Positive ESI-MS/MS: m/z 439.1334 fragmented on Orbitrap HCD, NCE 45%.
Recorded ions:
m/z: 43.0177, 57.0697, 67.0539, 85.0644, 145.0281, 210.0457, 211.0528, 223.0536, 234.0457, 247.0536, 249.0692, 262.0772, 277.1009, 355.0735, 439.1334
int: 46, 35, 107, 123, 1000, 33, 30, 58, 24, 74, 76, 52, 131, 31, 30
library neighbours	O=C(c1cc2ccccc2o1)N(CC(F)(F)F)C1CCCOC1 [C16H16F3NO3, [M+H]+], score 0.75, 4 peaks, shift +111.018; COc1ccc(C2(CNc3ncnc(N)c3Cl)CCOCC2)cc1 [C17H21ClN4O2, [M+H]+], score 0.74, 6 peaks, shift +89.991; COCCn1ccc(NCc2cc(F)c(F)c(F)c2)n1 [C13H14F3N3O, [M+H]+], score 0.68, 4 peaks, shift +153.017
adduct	[M+H]+
neutral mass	438.1249
candidate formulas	C17H28Cl2N4O3S (+0.5 ppm), C20H24Cl2F4N2 (+2.0 ppm), C21H16F2N6O3 (+2.1 ppm), C23H22N2O5S (+2.7 ppm), C13H20F2N8O5S (+3.6 ppm); 136 CHNOPSFCl formulas within 5 ppm
formula	C23H22N2O5S
fragments	277.1009 C14H17N2O2S+; 262.0772 C13H14N2O2S+; 249.0692 C12H13N2O2S+; 247.0536 C12H11N2O2S+; 223.0536 C10H11N2O2S+; 85.0644 C5H9O+; 67.0539 C5H7+; 43.0177 C2H3O+
smiles	COc1ccc(OC)c2sc(N(CC3CCCO3)C(=O)c3cc4ccccc4o3)nc12
